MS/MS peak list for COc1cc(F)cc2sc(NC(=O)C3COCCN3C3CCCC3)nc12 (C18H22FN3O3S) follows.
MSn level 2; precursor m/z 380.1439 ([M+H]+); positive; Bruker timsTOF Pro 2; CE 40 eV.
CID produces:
86.061	290	C4H8NO+
154.123	999	C9H16NO+
